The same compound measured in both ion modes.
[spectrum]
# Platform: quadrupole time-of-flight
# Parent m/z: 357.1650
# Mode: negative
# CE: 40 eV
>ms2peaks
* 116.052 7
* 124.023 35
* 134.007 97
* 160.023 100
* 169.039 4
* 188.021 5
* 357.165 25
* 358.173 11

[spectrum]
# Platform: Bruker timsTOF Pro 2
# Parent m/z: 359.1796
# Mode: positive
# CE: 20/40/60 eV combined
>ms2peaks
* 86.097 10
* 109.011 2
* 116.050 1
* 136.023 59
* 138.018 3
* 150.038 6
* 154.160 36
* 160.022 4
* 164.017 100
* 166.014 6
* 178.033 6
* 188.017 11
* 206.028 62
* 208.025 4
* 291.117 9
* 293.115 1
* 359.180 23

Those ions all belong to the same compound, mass 358.1723 from 357.1650 as [M-H]-, 358.1723 from 359.1796 as [M+H]+.
Formula	C20H26N2O2S
Fragments	from the [M+H]+ precursor, 206.028 C10H8NO2S+, 188.017 C10H6NOS+, 164.017 C8H6NOS+, 154.160 C10H20N+, 136.023 C7H6NS+
Smiles	O=C1Nc2ccccc2SC1CC(=O)N(C1CCCC1)C1CCCC1
